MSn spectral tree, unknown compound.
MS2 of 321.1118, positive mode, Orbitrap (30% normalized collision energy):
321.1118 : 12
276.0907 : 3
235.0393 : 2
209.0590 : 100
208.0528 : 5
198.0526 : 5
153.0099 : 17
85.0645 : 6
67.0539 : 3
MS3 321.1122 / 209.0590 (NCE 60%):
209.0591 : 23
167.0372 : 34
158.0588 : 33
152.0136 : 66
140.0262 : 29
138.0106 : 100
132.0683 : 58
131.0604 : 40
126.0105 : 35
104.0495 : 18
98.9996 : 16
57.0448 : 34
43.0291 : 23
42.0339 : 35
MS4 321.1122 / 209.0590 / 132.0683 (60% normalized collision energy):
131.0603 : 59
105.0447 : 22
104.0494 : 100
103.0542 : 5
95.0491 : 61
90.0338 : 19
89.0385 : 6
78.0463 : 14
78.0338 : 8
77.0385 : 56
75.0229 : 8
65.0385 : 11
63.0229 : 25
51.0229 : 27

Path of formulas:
C15H18ClN4O2+, minus C6H8O2 gives C9H10ClN4+
What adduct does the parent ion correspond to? [M+H]+
Suggest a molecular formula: C15H17ClN4O2
2D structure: Cn1nc(-c2ccccc2Cl)nc1NC(=O)C1CCOCC1
